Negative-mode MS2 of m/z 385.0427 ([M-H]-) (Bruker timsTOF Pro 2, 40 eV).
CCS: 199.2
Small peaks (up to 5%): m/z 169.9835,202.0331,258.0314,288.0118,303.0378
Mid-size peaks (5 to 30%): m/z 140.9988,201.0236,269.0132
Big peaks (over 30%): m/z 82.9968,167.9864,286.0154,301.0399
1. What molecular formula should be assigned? C19H15ClN2O3S
2. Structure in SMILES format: COc1ccc(Cl)cc1NC(=O)c1ccc(NC(=O)c2cccs2)cc1
